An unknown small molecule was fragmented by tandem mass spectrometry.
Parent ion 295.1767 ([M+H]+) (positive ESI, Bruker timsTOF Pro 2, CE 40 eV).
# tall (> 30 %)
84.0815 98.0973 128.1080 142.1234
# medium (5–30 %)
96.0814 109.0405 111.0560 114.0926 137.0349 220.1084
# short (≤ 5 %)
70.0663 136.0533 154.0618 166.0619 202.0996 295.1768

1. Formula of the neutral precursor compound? C14H22N4O3
2. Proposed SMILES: COc1cc(C(=O)NCC2CCCN2CCCO)ncn1
3. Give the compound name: N-{[1-(3-hydroxypropyl)pyrrolidin-2-yl]methyl}-6-methoxypyrimidine-4-carboxamide
